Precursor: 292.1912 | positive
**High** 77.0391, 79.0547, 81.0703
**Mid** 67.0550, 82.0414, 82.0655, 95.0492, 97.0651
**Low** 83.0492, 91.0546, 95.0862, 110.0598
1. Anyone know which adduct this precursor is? [M+H]+
2. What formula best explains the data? C17H25NO3
3. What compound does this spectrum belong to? methyl 3-[(dicyclobutylmethyl)carbamoyl]bicyclo[1.1.1]pentane-1-carboxylate
4. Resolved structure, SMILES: COC(=O)C12CC(C(=O)NC(C3CCC3)C3CCC3)(C1)C2
5. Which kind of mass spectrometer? Bruker timsTOF Pro 2
6. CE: 60 eV
7. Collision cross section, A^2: 176.7
